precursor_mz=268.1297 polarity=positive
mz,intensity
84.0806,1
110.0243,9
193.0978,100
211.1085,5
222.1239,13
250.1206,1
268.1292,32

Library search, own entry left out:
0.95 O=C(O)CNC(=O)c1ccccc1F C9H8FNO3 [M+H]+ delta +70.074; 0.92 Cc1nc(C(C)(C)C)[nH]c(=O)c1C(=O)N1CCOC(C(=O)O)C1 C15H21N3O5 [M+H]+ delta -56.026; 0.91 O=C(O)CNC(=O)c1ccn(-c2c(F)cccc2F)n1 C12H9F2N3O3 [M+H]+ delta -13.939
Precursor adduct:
[M+H]+
Molecular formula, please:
C12H17N3O4
Annotated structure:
Cc1nc(C(C)(C)C)[nH]c(=O)c1C(=O)NCC(=O)O
MS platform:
Bruker timsTOF Pro 2
Collision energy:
20 eV
CCS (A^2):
163.9
